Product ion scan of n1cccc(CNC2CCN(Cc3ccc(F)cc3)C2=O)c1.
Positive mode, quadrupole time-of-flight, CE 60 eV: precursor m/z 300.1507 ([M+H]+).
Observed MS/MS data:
{"MZ": [65.039, 78.034, 80.050, 83.030, 92.050, 94.065, 107.061, 108.068, 109.045],
 "rel": [16, 2, 15, 11, 100, 24, 10, 2, 78],
 "assignment": ["", "C5H4N+", "C5H6N+", "", "C6H6N+", "C6H8N+", "C6H7N2+", "C6H8N2+", "C7H6F+"]}
